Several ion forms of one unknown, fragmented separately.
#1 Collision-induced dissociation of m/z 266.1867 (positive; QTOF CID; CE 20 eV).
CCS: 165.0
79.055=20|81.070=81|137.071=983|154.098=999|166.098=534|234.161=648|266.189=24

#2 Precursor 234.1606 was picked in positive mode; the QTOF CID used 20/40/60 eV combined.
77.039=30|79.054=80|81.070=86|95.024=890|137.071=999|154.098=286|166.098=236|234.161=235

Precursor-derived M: 265.1794 from 266.1867 as [M+H]+, 265.1795 from 234.1606 as [M+H-CH3OH]+.
Q: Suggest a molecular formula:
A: C14H23N3O2
Q: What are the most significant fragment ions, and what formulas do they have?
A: from the [M+H-CH3OH]+ precursor, 166.098 C8H12N3O+, 154.098 C7H12N3O+, 137.071 C7H9N2O+, 95.024 C4H3N2O+, 81.070 C6H9+
Q: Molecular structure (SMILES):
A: COC1(CCNC(=O)c2ccn(C(C)C)n2)CCC1
